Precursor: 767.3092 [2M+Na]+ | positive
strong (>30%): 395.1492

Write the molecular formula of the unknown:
C19H21FN4O3
Exercise: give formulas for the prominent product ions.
395.1492 C19H21FN4NaO3+
Instrument:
Bruker timsTOF Pro 2
Energy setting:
40 eV
CCS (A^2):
283.4
